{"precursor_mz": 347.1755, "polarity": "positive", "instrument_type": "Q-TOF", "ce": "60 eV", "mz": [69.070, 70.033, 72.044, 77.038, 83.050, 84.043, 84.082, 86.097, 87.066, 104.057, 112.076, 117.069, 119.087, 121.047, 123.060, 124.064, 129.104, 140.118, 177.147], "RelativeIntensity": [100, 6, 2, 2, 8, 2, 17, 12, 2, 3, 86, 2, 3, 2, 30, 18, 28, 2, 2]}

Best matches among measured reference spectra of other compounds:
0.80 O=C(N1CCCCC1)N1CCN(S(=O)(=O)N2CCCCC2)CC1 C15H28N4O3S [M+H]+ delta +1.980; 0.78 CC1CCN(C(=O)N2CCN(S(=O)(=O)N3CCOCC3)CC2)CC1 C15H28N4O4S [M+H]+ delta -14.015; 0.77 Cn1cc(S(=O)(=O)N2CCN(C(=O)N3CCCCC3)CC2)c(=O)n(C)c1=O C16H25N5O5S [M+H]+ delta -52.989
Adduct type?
[M+H]+
Proposed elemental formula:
C14H26N4O4S
Note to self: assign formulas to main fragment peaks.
129.104 C6H13N2O+, 124.064 C6H8N2O+, 123.060 C3H11N2OS+, 112.076 C6H10NO+, 69.070 C5H9+
What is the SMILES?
C1CCCCN1C(=O)N1CCN(S(=O)(=O)N2CCOCC2)CC1
